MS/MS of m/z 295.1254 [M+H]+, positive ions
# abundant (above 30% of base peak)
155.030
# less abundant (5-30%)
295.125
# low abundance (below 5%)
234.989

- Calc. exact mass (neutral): 294.1180
- Which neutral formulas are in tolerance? C15H16F2N2O2 (+0.5 ppm), C9H18N4O7 (+2.0 ppm), C12H17F3N2O3 (-3.4 ppm); 19 CHNOPSFCl formulas within 5 ppm
- Formula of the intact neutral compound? C15H16F2N2O2
- Label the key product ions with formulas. 155.030 C8H5F2O+
- Give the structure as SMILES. Cc1cc(F)c(C(=O)N2CCN3C(=O)CCC3C2)cc1F
- Instrument: Orbitrap ID-X
- Energy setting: NCE 20
